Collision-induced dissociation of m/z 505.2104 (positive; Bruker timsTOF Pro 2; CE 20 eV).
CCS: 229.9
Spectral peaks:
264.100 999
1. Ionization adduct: [2M+Na]+
2. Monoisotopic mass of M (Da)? 241.1103
3. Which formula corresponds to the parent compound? C15H15NO2
4. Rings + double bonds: 9
